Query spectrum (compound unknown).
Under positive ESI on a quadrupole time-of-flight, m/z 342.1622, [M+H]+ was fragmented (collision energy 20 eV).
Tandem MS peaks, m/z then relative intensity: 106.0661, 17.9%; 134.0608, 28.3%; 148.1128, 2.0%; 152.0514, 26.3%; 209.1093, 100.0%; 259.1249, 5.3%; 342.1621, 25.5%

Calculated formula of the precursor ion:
C19H21FN3O2+
Dominant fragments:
259.1249 C15H16FN2O+, 209.1093 C11H14FN2O+, 152.0514 C8H7FNO+
Can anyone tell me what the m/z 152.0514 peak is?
C8H7FNO+
Candidate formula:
C19H20FN3O2
Q: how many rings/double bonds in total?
11
Groups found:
amide; benzene ring; aryl fluoride
Predicted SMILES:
c1c[nH]c(C(=O)N(Cc2ccc(C(N)=O)cc2F)C2CC2)c1C1CC1
